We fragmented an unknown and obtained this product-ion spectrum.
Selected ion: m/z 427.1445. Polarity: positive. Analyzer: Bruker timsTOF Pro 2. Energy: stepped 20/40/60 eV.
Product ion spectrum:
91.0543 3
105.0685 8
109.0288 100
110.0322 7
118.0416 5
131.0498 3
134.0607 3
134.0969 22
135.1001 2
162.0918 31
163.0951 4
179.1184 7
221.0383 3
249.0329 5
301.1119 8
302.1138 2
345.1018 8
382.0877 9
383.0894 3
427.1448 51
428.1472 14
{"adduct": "[M+H]+", "formula": "C21H22N4O4S", "smiles": "Cc1occc1C(=O)Nc1nc(CC(=O)NCc2ccc(C(=O)N(C)C)cc2)cs1"}
